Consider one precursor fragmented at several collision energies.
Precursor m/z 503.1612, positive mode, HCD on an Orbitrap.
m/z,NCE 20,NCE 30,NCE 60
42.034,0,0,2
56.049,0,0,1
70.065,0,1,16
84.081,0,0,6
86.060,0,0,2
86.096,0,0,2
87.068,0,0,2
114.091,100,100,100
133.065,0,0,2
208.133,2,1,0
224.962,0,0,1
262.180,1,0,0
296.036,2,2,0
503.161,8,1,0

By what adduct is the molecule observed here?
[M+H]+
Annotate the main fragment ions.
114.091 C6H12NO+; 70.065 C4H8N+
Which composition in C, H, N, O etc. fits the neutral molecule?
C25H28Cl2N4O3
Give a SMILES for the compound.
C(#N)C(=Cc1nc(Cl)ccc1Cl)C(=O)NC(CCC)c1ccc(OCCN2CCOCC2)cc1
